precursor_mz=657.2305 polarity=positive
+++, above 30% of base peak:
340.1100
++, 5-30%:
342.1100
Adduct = [2M+Na]+
Formula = C16H19N3O2S
Instrument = Bruker timsTOF Pro 2
Collision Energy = 40 eV
Ccs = 239.4
